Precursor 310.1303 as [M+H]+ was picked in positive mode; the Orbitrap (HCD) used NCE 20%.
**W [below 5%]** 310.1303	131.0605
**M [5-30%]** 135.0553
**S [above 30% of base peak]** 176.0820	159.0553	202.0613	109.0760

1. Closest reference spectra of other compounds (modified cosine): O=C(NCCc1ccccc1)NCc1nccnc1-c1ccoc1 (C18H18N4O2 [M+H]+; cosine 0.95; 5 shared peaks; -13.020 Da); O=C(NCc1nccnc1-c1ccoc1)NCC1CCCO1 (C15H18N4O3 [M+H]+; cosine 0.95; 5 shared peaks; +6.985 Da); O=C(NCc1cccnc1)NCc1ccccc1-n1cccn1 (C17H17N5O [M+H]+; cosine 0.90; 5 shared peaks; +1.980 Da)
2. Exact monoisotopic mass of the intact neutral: 309.1226
3. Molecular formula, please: C16H15N5O2
4. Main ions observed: 202.0613 C10H8N3O2+, 176.0820 C9H10N3O+, 159.0553 C9H7N2O+
5. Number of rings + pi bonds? 12
6. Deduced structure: O=C(NCc1cccnc1)NCc1nccnc1-c1ccco1
